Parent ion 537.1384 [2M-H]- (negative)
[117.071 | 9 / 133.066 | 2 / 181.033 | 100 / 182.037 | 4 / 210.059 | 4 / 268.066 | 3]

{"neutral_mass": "269.0722", "formula": "C12H15NO4S", "smiles": "CN(CC(=O)O)S(=O)(=O)c1ccc2c(c1)CCC2", "instrument": "Bruker timsTOF Pro 2", "collision_energy": "60 eV", "ccs": "215.0"}
